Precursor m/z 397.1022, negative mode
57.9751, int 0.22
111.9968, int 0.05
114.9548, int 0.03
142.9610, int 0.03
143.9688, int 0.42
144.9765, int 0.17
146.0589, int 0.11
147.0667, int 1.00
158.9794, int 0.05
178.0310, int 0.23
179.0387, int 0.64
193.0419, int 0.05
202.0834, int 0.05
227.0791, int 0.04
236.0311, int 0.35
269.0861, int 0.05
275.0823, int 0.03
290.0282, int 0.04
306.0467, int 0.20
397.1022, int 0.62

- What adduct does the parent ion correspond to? [M-H]-
- Formulas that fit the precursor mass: C17H18N8S2 (-0.3 ppm), C16H26Cl2FN2O2P (+0.4 ppm), C12H21F2N6O3PS (-1.7 ppm); 89 CHNOPSFCl formulas within 5 ppm
- Neutral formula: C17H18N8S2
- Precursor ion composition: C17H17N8S2-
- Give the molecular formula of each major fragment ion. 179.0387 C7H7N4S-, 147.0667 C7H7N4-, 143.9688 C3H2N3S2-
- Seeing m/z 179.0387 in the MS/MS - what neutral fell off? C10H10N4S
- Molecular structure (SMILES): Cc1cc(C)n2nc(SCc3nnc(SCc4ccccc4)n3N)nc2n1
- Instrument: Orbitrap ID-X
- Collision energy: stepped or merged NCE 20/30/60
